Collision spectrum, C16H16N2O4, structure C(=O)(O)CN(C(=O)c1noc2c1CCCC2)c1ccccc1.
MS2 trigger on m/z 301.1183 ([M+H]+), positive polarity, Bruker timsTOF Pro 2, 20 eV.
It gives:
• 106.066, 953 [C7H8N+]
• 122.061, 133 [C7H8NO+]
• 124.076, 545 [C7H10NO+]
• 134.060, 129 [C8H8NO+]
• 150.055, 1000 [C8H8NO2+]
• 162.056, 194 [C9H8NO2+]
• 168.066, 236
• 178.050, 535 [C9H8NO3+]
• 227.118, 192 [C14H15N2O+]
• 255.113, 1000 [C15H15N2O2+]
• 301.119, 615 [C16H17N2O4+]
CCS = 166.1
